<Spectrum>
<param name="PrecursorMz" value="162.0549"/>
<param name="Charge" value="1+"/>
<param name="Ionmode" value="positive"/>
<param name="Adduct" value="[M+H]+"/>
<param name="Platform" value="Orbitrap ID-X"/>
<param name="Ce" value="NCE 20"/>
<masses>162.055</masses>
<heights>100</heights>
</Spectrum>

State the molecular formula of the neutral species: C9H7NO2. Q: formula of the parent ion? C9H8NO2+. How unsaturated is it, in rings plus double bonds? 7.
